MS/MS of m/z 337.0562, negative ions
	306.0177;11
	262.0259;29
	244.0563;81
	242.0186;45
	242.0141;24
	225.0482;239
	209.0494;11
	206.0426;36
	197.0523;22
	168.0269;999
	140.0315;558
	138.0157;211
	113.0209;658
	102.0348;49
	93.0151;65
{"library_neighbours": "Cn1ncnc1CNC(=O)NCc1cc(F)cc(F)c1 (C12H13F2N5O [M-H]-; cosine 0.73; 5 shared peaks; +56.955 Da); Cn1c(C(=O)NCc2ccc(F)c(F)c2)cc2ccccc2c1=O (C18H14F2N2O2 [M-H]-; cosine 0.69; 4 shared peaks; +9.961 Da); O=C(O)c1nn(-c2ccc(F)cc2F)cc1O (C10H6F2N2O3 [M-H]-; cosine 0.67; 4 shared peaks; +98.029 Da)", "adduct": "[M-H]-", "neutral_mass": "338.0634", "candidate_formulas": "C10H21Cl2FN2O3S (+0.2 ppm), C16H13ClF2N2O2 (+0.3 ppm), C10H8F2N10S (+3.7 ppm); 109 CHNOPSFCl formulas within 10 ppm", "formula": "C16H13ClF2N2O2", "fragments": "244.0563 C14H8F2NO-, 225.0482 C10H7F2N2O2-, 168.0269 C8H4F2NO-, 140.0315 C7H4F2N-, 138.0157 C7H2F2N-, 113.0209 C6H3F2-, 102.0348 C7H4N-, 93.0151 C6H2F-", "smiles": "CNC(=O)C(NC(=O)c1ccccc1Cl)c1ccc(F)c(F)c1", "instrument": "Bruker timsTOF Pro 2", "collision_energy": "40 eV", "ccs": "174.6"}
